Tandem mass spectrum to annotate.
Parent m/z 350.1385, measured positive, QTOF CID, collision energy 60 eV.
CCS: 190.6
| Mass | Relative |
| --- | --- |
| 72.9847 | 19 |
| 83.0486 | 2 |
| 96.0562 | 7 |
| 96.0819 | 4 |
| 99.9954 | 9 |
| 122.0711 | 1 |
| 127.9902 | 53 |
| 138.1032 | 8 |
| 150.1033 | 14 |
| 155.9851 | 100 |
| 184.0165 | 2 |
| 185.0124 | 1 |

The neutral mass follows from [M+H]+ as 350.1385 - 1.0073 = 349.1312 Da.
Taking C16H20ClN5O2 from the 71 candidates at 10 ppm (+1.9 ppm error, RDBE 9).
Consistent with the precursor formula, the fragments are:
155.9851 C6H3ClNO2+, loss of C10H18N4
150.1033 C8H12N3+, loss of C8H9ClN2O2
138.1032 C7H12N3+, loss of C9H9ClN2O2
127.9902 C5H3ClNO+, loss of C11H18N4O
99.9954 C4H3ClN+, loss of C12H18N4O2
96.0819 C6H10N+, loss of C10H11ClN4O2
96.0562 C4H6N3+, loss of C12H15ClN2O2
Fragments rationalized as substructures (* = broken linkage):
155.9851 *Oc1ncc(C(*)=O)cc1Cl
150.1033 *Cc1nnc2n1CCCCC2
138.1032 *c1nnc2n1CCCCC2
127.9902 *Oc1ncc(*)cc1Cl
These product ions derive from CCOc1ncc(C(=O)NCc2nnc3n2CCCCC3)cc1Cl, molecular formula C16H20ClN5O2.
